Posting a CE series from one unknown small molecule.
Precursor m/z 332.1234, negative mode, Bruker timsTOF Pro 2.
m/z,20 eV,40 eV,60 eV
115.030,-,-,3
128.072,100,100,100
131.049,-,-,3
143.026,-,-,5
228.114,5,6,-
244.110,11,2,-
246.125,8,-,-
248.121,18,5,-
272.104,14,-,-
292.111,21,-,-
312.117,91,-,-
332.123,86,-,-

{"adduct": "[M-H]-", "fragments": "312.117 C14H16F2N3O3-; 292.111 C14H15FN3O3-; 272.104 C14H14N3O3-; 244.110 C13H14N3O2-; 128.072 C6H10NO2-", "formula": "C14H18F3N3O3", "smiles": "Cn1ccnc1C(CC(=O)N1CCCCC1C(=O)O)C(F)(F)F"}
